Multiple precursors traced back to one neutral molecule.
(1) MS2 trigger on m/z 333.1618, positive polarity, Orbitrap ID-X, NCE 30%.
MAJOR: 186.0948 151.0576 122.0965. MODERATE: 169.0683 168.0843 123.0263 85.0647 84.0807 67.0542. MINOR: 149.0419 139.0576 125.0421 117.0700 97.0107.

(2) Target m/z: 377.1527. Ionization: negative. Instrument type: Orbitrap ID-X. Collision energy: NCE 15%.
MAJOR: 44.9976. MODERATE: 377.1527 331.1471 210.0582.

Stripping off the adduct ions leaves 332.1545 from 333.1618 as [M+H]+, 332.1545 from 377.1527 as [M+HCOO]-.
{"formula": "C18H24N2O2S", "fragments": "from the [M+HCOO]- precursor, 331.1471 C18H23N2O2S-, 210.0582 C10H12NO2S-", "smiles": "Cc1ccc(NC(=O)NCCC(CCO)c2cccs2)cc1C"}
